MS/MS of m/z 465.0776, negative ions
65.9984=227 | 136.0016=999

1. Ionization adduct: [M+HCOO]-
2. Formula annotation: C17H19F3N2O3S2
3. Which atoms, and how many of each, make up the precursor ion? C18H20F3N2O5S2-
4. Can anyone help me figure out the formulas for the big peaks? 136.0016 C4HF3NO-; 65.9984 C3NO-
5. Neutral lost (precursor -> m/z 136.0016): C14H19NO4S2
6. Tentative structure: Cc1sc(-c2cc(C(F)(F)F)on2)cc1S(=O)(=O)NCCC1=CCCCC1
7. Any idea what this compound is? N-[2-(CYCLOHEX-1-EN-1-YL)ETHYL]-2-METHYL-5-[5-(TRIFLUOROMETHYL)-1,2-OXAZOL-3-YL]THIOPHENE-3-SULFONAMIDE
8. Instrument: Orbitrap ID-X
9. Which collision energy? NCE 60
